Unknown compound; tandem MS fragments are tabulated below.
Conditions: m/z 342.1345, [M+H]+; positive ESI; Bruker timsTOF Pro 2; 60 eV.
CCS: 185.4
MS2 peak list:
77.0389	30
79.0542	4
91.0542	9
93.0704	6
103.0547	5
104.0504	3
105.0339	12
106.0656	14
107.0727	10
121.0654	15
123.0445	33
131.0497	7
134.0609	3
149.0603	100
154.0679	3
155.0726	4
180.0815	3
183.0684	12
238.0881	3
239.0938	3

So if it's [M+H]+, the molecule itself is 342.1345 - 1.0073 = 341.1272 Da.
Entry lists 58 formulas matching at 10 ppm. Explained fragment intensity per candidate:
C12H19N7O3S +0.6 ppm, 94%
C19H19NO5 +2.6 ppm, 92%
C17H16FN5O2 -4.6 ppm, 93%
C18H20N3O2P -6.1 ppm, 93%
Tie-break: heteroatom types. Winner C19H19NO5 (+2.6 ppm, RDBE 11); runner-up C12H19N7O3S needs more element kinds.
The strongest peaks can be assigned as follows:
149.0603 C9H9O2+, loss of C10H11NO3
123.0445 C7H7O2+, loss of C12H13NO3
121.0654 C8H9O+, loss of C11H11NO4
107.0727 C7H9N+, loss of C12H11O5
106.0656 C7H8N+, loss of C12H12O5
105.0339 C7H5O+, loss of C12H15NO4; benzoyl
77.0389 C6H5+, loss of C13H15NO5; phenyl
The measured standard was methyl 3-[2-(2,3-dihydro-1,4-benzodioxin-6-yl)acetamido]-4-methylbenzoate (C19H19NO5), SMILES COC(=O)c1ccc(C)c(NC(=O)Cc2ccc3c(c2)OCCO3)c1.
